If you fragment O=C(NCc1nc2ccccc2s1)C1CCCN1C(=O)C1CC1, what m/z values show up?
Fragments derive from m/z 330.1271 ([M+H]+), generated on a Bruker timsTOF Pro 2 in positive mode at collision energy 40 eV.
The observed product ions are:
69.034(9) (C4H5O+)|70.065(100) (C4H8N+)|138.092(36) (C8H12NO+)|148.022(7) (C8H6NS+)|165.048(3) (C8H9N2S+)
